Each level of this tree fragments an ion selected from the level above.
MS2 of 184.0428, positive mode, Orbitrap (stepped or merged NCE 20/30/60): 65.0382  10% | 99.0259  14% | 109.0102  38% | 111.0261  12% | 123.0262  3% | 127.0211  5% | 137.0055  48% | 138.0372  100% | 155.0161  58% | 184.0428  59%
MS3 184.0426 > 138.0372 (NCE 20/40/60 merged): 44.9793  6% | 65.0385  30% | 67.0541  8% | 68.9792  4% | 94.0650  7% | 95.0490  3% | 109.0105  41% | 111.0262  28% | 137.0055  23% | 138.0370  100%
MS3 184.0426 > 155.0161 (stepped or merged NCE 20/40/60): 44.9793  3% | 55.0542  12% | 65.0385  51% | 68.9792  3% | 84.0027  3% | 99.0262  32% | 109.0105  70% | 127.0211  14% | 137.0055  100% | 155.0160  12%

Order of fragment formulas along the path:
C8H10NO2S+ -(CH2O2)-> C7H8NS+
C8H10NO2S+ -(CH3N)-> C7H7O2S+
1. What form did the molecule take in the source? [M+H]+
2. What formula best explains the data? C8H9NO2S
3. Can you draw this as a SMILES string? O=C(O)C1NCCc2sccc21
